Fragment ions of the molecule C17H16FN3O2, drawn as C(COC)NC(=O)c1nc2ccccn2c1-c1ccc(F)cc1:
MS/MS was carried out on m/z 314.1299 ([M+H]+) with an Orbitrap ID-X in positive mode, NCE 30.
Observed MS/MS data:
59.049 3
238.077 4
239.062 7
257.072 100
282.104 11
296.120 5
314.130 11
